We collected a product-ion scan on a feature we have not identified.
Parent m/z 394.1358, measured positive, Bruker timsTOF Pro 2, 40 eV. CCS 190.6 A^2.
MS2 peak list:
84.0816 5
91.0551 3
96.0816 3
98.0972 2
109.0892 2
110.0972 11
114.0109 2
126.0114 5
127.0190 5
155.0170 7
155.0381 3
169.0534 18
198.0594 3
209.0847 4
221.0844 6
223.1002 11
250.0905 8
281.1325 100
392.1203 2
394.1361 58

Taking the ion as [M+H]+, the neutral mass is 394.1358 - 1.0073 = 393.1285 Da.
Formula: C19H24ClN3O2S, +1.9 ppm, RDBE 9 (one of 140 candidates at 10 ppm).
Reading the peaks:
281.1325 C14H21N2O2S+, loss of C5H4ClN
250.0905 C13H16NO2S+, loss of C6H9ClN2
223.1002 C12H16ClN2+, loss of C7H9NO2S
221.0844 C12H14ClN2+, loss of C7H11NO2S
169.0534 C8H10ClN2+, loss of C11H15NO2S
155.0170 C7H7O2S+, loss of C12H18ClN3
110.0972 C7H12N+, loss of C12H13ClN2O2S
Cleavage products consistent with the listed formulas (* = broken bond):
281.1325 *CN1CCCC(CNS(=O)(=O)c2ccc(C)cc2)C1
250.0905 *CCCC(C*)CNS(=O)(=O)c1ccc(C)cc1
223.1002 *CC1CCCN(Cc2ncccc2Cl)C1
221.0844 *CC1CCCN(Cc2ncccc2Cl)C1
Formula C19H24ClN3O2S - structure Cc1ccc(S(=O)(=O)NCC2CCCN(Cc3ncccc3Cl)C2)cc1.
